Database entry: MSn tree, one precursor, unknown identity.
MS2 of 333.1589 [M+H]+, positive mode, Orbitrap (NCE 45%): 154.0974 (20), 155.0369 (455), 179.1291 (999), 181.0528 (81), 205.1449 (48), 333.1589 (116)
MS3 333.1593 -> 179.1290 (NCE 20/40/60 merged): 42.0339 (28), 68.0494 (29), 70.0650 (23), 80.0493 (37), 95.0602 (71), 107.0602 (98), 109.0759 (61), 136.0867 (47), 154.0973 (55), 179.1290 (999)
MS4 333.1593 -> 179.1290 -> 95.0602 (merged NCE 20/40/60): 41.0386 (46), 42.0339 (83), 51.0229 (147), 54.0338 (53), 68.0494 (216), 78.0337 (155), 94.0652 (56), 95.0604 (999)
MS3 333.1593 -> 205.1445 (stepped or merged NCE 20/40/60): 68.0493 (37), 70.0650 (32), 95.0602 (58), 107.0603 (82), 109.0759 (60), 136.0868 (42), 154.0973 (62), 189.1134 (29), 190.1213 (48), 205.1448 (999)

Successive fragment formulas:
C16H22ClN6+ -(C7H7ClN2)-> C9H15N4+ -(C4H8N2)-> C5H7N2+
C16H22ClN6+ -(C5H5ClN2)-> C11H17N4+
Question: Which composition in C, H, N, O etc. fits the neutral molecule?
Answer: C16H21ClN6
Question: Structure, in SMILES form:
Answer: Cc1cc(N(C)C)nc(N2CCN(c3ccc(Cl)cn3)CC2)n1
Question: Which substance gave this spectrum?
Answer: 2-[4-(5-chloropyridin-2-yl)piperazin-1-yl]-N,N,6-trimethylpyrimidin-4-amine
